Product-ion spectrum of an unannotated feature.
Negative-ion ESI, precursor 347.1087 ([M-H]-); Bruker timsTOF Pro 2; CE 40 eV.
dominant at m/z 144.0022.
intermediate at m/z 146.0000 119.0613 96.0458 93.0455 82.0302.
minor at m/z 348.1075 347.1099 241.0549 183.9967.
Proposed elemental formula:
C17H18ClFN4O
Any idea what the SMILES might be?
c1(NC(=O)CN2CCN(c3ccccn3)CC2)ccc(F)c(Cl)c1
